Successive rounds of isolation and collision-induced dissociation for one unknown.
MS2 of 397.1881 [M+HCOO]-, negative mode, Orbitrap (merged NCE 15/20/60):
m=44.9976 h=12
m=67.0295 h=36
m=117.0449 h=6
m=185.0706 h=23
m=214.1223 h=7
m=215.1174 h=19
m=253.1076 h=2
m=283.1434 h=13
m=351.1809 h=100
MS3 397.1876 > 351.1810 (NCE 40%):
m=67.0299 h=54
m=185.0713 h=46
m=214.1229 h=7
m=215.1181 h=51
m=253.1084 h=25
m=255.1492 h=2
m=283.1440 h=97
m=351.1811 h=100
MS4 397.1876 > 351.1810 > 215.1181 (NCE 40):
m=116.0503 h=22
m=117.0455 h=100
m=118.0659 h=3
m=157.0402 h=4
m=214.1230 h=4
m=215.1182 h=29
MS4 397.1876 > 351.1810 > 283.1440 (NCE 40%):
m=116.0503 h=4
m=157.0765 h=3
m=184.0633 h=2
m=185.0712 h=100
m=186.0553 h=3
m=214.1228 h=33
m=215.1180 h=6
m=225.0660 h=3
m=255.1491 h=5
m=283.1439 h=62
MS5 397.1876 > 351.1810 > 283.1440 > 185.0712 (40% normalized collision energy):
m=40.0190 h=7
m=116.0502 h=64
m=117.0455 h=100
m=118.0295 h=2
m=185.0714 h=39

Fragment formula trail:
C21H25N4O4- -(CH2O2)-> C20H23N4O2- -(C3H4N2)-> C17H19N2O2- -(C6H10O)-> C11H9N2O-
1. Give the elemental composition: C20H24N4O2
2. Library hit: 3,3-DIMETHYL-N-(4-{5-METHYL-4-[(1H-PYRAZOL-1-YL)METHYL]-1,3-OXAZOL-2-YL}PHENYL)BUTANAMIDE
3. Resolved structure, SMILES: Cc1oc(-c2ccc(NC(=O)CC(C)(C)C)cc2)nc1Cn1cccn1
